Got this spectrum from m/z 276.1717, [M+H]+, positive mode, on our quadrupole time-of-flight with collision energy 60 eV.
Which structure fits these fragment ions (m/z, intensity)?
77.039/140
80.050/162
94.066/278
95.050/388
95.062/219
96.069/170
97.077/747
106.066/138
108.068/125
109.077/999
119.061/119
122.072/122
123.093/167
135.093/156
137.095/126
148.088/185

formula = C15H21N3O2
fragments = 148.088 C8H10N3+, 123.093 C7H11N2+, 109.077 C6H9N2+, 97.077 C5H9N2+, 96.069 C5H8N2+, 95.062 C5H7N2+, 95.050 C6H7O+, 94.066 C6H8N+
smiles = Cc1nn(C)cc1C1OCCC1NC(=O)C=C1CCC1
name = 2-cyclobutylidene-N-[(2R,3S)-2-(1,3-dimethyl-1H-pyrazol-4-yl)oxolan-3-yl]acetamide
